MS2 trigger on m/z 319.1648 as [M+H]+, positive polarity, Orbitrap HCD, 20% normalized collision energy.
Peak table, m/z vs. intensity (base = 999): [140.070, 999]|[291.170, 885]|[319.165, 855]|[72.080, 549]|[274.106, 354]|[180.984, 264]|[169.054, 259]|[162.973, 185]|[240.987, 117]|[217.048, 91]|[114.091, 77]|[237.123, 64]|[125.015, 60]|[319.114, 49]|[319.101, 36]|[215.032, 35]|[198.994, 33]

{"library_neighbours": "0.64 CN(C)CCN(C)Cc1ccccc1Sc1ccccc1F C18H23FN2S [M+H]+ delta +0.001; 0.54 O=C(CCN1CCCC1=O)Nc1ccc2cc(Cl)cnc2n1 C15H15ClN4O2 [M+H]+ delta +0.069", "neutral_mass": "318.1580", "formula": "C17H22N2O4", "precursor_ion": "C17H23N2O4+", "fragments": "291.170 C16H23N2O3+, 274.106 C15H16NO4+, 140.070 C7H10NO2+, 114.091 C6H12NO+, 72.080 C4H10N+", "name": "3-(4-morpholinyl)-1-(2-propoxyphenyl)-2,5-pyrrolidinedione", "smiles": "O1CCN(C2CC(=O)N(c3ccccc3OCCC)C2=O)CC1"}
